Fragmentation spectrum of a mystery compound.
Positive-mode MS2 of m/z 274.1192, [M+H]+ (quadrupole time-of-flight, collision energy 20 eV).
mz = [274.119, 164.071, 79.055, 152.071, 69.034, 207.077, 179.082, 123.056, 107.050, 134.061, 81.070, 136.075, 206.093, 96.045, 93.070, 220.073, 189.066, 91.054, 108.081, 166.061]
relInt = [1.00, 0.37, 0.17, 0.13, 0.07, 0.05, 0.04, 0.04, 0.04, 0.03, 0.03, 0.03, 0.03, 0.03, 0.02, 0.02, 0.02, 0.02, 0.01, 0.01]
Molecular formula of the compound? C14H15N3O3
Proposed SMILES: O=C1C2CC=CCC2C(=O)N1Cc1noc(C2CC2)n1
